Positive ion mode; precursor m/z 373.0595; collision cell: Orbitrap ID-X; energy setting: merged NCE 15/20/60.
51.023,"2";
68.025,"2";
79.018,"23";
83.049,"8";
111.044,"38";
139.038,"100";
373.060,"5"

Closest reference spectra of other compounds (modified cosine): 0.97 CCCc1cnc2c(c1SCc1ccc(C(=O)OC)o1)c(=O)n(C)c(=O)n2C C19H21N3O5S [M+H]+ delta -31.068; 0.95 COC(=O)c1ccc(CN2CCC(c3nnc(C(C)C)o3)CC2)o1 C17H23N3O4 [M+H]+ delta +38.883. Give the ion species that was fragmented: [M+H]+. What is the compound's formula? C16H12N4O5S. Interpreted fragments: 139.038 C7H7O3+, 111.044 C6H7O2+, 83.049 C5H7O+, 79.018 C5H3O+. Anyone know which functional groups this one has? ester, methoxy, thioether, furan, pyrazole. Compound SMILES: c1(-c2cc3c(=O)[nH]nc(SCc4ccc(C(=O)OC)o4)n3n2)ccco1. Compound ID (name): METHYL 5-({[2-(FURAN-2-YL)-4-OXO-4H,5H-PYRAZOLO[1,5-D][1,2,4]TRIAZIN-7-YL]SULFANYL}METHYL)FURAN-2-CARBOXYLATE.
